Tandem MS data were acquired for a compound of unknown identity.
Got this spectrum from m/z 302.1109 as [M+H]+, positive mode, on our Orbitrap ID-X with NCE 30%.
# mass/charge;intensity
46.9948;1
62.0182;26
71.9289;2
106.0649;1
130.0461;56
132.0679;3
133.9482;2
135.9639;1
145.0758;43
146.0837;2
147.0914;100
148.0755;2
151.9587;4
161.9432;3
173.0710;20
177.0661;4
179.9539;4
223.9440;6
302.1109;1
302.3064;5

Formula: C16H13F2N3O
Smiles: Cn1cc(NC(=O)Nc2ccc(F)c(F)c2)c2ccccc21
